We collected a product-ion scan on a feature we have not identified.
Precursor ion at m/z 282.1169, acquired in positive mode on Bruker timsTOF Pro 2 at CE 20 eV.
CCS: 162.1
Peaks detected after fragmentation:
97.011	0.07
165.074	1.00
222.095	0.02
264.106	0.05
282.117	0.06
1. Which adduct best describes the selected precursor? [M+H]+
2. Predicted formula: C14H19NO3S
3. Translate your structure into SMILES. O=C(O)CCNC(=O)C1(c2cccs2)CCCCC1
